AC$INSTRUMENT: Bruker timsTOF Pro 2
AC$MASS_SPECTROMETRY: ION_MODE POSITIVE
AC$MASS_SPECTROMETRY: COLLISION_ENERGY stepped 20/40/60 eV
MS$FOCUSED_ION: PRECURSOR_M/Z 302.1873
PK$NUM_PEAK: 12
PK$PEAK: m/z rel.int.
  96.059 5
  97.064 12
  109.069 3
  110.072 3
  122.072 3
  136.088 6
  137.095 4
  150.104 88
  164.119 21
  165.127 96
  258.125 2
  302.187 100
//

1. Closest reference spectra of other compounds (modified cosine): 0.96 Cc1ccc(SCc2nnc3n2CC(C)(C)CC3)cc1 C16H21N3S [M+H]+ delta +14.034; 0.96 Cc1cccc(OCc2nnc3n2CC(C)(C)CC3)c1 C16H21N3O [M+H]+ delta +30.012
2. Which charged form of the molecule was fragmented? [M+H]+
3. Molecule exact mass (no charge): 301.1790
4. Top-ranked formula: C17H23N3O2
5. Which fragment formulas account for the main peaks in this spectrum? 164.119 C9H14N3+; 150.104 C8H12N3+; 136.088 C7H10N3+; 110.072 C5H8N3+; 97.064 C6H9O+
6. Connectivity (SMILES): CCOc1ccccc1OCc1nnc2n1CC(C)(C)CC2
